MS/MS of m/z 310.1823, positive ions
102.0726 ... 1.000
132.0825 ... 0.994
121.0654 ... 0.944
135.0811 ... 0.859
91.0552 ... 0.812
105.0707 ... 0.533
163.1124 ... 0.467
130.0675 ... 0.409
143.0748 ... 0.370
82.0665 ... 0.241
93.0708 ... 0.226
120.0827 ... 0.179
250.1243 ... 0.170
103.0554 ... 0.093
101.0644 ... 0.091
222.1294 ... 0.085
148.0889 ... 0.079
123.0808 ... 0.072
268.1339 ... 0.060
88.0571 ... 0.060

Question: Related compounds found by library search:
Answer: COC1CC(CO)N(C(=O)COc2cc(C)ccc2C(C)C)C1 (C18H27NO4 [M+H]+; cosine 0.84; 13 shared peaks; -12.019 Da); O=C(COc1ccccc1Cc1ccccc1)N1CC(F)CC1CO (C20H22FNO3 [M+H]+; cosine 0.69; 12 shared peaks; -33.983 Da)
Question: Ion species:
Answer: [M+H]+
Question: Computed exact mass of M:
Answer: 309.1740
Question: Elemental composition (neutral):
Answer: C17H24FNO3
Question: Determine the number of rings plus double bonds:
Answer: 6
Question: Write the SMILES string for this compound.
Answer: Cc1ccc(C(C)C)c(OCC(=O)N2CC(F)CC2CO)c1
Question: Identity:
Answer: 1-[(2S,4S)-4-fluoro-2-(hydroxymethyl)pyrrolidin-1-yl]-2-[5-methyl-2-(propan-2-yl)phenoxy]ethan-1-one
Question: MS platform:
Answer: Bruker timsTOF Pro 2
Question: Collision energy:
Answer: 40 eV
Question: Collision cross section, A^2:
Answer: 176.8
